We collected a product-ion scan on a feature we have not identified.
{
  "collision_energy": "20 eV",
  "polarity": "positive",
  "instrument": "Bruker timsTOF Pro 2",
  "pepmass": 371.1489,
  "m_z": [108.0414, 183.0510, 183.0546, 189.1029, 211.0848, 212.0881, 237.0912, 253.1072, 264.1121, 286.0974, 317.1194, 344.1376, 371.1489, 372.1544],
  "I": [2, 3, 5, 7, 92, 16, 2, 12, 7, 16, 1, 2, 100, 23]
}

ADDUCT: [M+Na]+
NEUTRAL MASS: 348.1586
PRECURSOR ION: C20H20N4NaO2+
FRAGMENTS: 264.1121 C16H14N3O+; 253.1072 C14H13N4O+; 211.0848 C11H12N2NaO+; 189.1029 C11H13N2O+
FORMULA: C20H20N4O2
SMILES: O=C(Nc1ccc(NCc2noc(Cc3ccccc3)n2)cc1)C1CC1
